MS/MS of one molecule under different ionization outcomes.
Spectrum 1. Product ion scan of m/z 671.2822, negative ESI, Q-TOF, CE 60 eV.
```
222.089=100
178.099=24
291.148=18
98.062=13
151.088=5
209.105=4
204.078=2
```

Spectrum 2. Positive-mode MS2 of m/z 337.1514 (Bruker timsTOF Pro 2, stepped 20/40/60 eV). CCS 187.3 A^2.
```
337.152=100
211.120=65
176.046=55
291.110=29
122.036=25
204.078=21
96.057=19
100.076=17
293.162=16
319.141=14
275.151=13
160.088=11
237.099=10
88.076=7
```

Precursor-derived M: 336.1447 from 671.2822 as [2M-H]-, 336.1441 from 337.1514 as [M+H]+.
Formula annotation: C15H20N4O5
Product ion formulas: from the [2M-H]- precursor, 291.148 C14H19N4O3-; 222.089 C10H12N3O3-; 209.105 C9H13N4O2-; 178.099 C9H12N3O-; 98.062 C5H8NO-
2D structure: O=C(Cn1cc(NC(=O)C2(C(=O)O)CCC2)cn1)N1CCOCC1
